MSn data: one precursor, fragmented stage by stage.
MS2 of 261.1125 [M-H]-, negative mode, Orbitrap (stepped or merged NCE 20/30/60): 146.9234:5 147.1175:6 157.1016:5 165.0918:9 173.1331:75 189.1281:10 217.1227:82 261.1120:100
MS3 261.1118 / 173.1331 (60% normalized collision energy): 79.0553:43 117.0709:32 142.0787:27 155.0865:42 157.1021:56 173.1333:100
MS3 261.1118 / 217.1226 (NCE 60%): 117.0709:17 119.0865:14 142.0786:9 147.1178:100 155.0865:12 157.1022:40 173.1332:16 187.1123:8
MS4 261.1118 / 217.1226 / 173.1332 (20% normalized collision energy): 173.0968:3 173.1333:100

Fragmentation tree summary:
C15H17O4-, minus C2O4 gives C13H17-
C15H17O4-, minus CO2 gives C14H17O2-, minus CO2 gives C13H17-
{"formula": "C15H18O4", "class": "Lipids and lipid-like molecules > Prenol lipids > Terpene lactones", "smiles": "C=C1C(=O)OCC2C(C(=O)O)=CC3CC(C)(C)CC132", "name": "pentalenolactone E"}
